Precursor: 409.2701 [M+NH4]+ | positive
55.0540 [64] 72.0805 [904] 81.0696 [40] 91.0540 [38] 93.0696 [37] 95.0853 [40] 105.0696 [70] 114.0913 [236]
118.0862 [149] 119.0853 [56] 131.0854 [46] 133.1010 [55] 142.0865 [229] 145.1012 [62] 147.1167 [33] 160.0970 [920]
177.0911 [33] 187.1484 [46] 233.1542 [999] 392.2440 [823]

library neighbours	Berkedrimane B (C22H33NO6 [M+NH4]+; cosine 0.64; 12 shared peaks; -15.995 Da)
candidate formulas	C22H33NO5 (+1.0 ppm), C12H31F2N7O5 (+2.0 ppm), C16H34N5O4P (+3.7 ppm), C17H33F4NO4 (+4.4 ppm); 17 CHNOPSFCl formulas within 5 ppm
formula	C22H33NO5
precursor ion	C22H37N2O5+
fragments	233.1542 C15H21O2+; 160.0970 C7H14NO3+; 72.0805 C4H10N+
class	Naphthofurans
np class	Terpenoids / Sesquiterpenoids / Drimane sesquiterpenoids
smiles	C(NC(C)=O)(C(=O)OC1CCC(C)(C)C2CC=C3C(=O)OCC3C12C)C(C)C
name	Berkedrimane A
reported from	Penicillium solitum
instrument	Orbitrap ID-X
collision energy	merged NCE 15/20/60
